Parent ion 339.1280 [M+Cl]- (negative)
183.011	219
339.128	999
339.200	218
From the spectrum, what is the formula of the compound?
C17H21FN2O2
Any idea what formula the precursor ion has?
C17H21ClFN2O2-
Anyone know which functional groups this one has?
alcohol; urea; benzene ring; pyrrolidine; aryl fluoride
Predicted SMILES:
C12CCC(CC1CO)N2C(=O)NC1CC1c1cccc(F)c1
Instrument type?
Orbitrap ID-X
Energy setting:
merged NCE 15/20/60
